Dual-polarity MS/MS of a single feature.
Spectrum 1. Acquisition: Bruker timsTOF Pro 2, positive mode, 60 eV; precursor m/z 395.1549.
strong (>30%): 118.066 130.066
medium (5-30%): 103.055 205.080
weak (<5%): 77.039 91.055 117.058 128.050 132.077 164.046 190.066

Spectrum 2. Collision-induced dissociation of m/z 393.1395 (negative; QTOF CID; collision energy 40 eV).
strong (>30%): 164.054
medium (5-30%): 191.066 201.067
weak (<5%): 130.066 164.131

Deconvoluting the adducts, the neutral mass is 394.1476 from 395.1549 as [M+H]+, 394.1468 from 393.1395 as [M-H]-.
Q: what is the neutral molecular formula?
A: C21H22N4O2S
Q: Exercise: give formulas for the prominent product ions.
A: from the [M+H]+ precursor, 205.080 C11H13N2S+, 130.066 C9H8N+, 118.066 C8H8N+, 117.058 C8H7N+, 103.055 C8H7+
Q: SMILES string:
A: N(C(=O)CN1c2ccccc2CC1C(N)=O)c1sc2c(c1C#N)CCCCC2
